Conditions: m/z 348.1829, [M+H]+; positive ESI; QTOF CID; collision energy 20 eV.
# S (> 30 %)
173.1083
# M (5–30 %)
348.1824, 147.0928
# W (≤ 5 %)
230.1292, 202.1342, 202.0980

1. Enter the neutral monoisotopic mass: 347.1746
2. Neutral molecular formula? C20H21N5O
3. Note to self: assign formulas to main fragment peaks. 173.1083 C11H13N2+, 147.0928 C9H11N2+
4. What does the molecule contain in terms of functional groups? amide, secondary amine, nitrile, benzene ring, imidazole
5. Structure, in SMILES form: CCn1c(C(C)NCC(=O)Nc2ccc(C#N)cc2)nc2ccccc21
